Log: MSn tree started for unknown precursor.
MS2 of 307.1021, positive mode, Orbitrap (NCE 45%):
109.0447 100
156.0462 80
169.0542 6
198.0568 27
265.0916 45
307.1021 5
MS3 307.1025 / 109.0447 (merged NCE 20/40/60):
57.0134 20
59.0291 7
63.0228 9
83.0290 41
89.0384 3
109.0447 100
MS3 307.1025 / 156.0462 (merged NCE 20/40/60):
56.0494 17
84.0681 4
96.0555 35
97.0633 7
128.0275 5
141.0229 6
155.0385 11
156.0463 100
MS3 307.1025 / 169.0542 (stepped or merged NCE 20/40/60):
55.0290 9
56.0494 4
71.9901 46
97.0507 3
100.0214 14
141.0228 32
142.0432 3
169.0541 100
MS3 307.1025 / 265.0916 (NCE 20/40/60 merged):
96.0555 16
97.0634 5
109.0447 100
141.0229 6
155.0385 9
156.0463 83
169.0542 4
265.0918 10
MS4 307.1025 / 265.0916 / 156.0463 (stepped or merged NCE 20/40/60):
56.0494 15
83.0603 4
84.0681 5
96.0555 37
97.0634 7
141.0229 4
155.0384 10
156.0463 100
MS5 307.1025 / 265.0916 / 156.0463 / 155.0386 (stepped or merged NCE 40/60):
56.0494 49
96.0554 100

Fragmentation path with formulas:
C14H16FN4OS+, minus C7H10N4OS gives C7H6F+
C14H16FN4OS+, minus C9H8FO gives C5H8N4S+
C14H16FN4OS+, minus C8H7FO gives C6H9N4S+
C14H16FN4OS+, minus C2H2O gives C12H14FN4S+, minus C7H6F gives C5H8N4S+, minus H gives C5H7N4S+
ADDUCT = [M+H]+
FORMULA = C14H15FN4OS
SMILES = c1cc(CSc2nnc3n2CCCN3C(C)=O)ccc1F
